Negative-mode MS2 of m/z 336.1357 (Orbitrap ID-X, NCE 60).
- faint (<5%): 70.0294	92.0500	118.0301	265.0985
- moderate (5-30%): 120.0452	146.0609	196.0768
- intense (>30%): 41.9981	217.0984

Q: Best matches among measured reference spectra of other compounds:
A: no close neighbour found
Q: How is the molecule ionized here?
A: [M-H]-
Q: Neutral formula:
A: C19H19N3O3
Q: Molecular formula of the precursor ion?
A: C19H18N3O3-
Q: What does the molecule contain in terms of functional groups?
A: amide, lactam, benzene ring
Q: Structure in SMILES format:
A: O=C1CCN(C(=O)c2ccc(C(=O)Nc3ccccc3)cc2)CCN1
